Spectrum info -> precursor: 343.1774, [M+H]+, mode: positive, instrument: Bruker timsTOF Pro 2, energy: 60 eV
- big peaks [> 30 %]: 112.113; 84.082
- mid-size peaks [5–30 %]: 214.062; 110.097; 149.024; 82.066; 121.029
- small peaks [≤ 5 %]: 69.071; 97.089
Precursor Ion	C18H23N4O3+
Fragments	214.062 C11H8N3O2+; 149.024 C8H5O3+; 112.113 C7H14N+; 110.097 C7H12N+; 84.082 C5H10N+
Formula	C18H22N4O3
Rdbe	10
Smiles	CCN1CCC(n2nccc2NC(=O)c2cccc(C(=O)O)c2)CC1
